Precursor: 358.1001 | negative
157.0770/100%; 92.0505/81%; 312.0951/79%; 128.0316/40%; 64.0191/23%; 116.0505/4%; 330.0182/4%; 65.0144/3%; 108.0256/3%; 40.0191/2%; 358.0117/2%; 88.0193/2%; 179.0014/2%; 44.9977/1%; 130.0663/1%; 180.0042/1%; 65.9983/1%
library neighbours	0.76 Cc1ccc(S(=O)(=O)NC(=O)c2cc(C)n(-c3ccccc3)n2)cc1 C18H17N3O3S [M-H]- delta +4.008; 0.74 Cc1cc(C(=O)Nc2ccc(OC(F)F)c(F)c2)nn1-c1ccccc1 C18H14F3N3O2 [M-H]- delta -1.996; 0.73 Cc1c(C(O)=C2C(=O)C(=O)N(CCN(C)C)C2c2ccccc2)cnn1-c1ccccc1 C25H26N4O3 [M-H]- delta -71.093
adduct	[M+HCOO]-
candidate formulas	C9H17F2N5O3S (-0.4 ppm), C11H15N5O6 (-1.1 ppm), C17H13F2N3O (-2.5 ppm), C12H22ClFNO3P (+2.9 ppm), C11H18ClF6N (-4.2 ppm); 23 CHNOPSFCl formulas within 5 ppm
formula	C17H13F2N3O
smiles	Cc1c(C(=O)Nc2cc(F)cc(F)c2)cnn1-c1ccccc1
instrument	Orbitrap ID-X, MSn scans merged into one pseudo-MS2
collision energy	stepped or merged NCE 20/30/40/60
